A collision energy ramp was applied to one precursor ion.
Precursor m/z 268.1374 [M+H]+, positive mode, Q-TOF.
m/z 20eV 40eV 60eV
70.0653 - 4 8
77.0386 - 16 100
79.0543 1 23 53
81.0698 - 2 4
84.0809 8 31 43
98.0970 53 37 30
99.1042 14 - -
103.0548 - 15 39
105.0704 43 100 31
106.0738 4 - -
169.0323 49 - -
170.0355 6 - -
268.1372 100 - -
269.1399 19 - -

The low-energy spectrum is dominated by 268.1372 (C14H22NO2S+), the high-energy spectrum by 77.0386 (C6H5+).
{"formula": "C14H21NO2S", "smiles": "Cc1ccc(S(=O)(=O)N2CCCC(C)C2)cc1C"}
